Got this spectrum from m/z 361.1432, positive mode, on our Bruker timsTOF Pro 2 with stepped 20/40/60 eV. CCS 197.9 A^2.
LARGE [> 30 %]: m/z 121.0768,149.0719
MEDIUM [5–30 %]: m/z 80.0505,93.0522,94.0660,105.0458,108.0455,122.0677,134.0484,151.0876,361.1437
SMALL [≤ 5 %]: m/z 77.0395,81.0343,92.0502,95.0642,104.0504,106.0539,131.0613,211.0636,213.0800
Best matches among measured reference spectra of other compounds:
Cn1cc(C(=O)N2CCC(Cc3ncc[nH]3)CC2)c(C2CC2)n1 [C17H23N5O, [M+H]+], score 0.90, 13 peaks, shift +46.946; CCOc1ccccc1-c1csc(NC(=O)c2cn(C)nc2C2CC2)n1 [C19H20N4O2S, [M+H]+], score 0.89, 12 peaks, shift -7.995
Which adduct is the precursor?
[M+H]+
Enter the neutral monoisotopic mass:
360.1353
Candidate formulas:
C18H21ClN4O2 (+1.7 ppm), C19H16N6O2 (+6.8 ppm), C15H25ClN4O2S (-7.6 ppm), C12H20N6O7 (-9.5 ppm); 92 CHNOPSFCl formulas within 10 ppm
Proposed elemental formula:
C18H21ClN4O2
Which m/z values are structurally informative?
77.0395 = phenyl
Identify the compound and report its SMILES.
Cn1cc(C2CC2C(=O)Nc2cccc(Cl)c2N2CCOCC2)cn1
